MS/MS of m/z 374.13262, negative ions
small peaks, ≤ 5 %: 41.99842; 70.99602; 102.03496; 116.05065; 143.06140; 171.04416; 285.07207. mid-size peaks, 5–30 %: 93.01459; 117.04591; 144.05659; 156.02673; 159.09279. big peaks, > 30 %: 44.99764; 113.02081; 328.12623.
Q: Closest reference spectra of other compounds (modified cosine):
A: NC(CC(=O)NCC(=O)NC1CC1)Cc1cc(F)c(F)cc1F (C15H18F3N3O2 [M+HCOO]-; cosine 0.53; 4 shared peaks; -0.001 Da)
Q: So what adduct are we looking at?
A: [M+HCOO]-
Q: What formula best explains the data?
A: C18H17F2N3O
Q: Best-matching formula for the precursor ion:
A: C19H18F2N3O3-
Q: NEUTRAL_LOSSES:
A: CH2O2 (formic acid from the adduct) to 328.12623
Q: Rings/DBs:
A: 11
Q: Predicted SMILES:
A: CC(C)n1nc(CNC(=O)c2ccc(F)c(F)c2)c2ccccc21
Q: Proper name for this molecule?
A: 3,4-DIFLUORO-N-{[1-(PROPAN-2-YL)-1H-INDAZOL-3-YL]METHYL}BENZAMIDE
Q: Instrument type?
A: Orbitrap ID-X, MSn scans merged into one pseudo-MS2
Q: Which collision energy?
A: NCE 15/20/40/60 merged
